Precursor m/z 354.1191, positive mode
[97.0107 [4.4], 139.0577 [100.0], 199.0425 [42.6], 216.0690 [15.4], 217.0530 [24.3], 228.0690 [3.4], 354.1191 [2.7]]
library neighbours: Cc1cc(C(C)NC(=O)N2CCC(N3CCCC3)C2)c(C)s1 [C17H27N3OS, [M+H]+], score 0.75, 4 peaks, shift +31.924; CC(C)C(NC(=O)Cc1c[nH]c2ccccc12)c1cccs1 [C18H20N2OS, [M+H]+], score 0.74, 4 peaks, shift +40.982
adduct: [M+H]+
formula: C17H23NO3S2
precursor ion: C17H24NO3S2+
fragments: 228.0690 C10H14NO3S+, 216.0690 C9H14NO3S+, 199.0425 C9H11O3S+, 139.0577 C8H11S+
smiles: COc1cc(C)c(C)cc1S(=O)(=O)NCC(C)(C)c1ccsc1
instrument: Orbitrap ID-X
collision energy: 15% (normalized)
